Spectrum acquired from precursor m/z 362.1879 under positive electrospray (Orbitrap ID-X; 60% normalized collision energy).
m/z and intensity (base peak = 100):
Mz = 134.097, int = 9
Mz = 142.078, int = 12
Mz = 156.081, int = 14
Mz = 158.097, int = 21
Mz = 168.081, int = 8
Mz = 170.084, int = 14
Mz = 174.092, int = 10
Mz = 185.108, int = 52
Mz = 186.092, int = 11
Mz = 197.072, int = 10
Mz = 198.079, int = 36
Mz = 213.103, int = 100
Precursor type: [M+H]+
Suggest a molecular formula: C22H23N3O2
Resolved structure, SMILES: CCN(C(=O)Cn1nc(-c2ccc(C)c(C)c2)ccc1=O)c1ccccc1
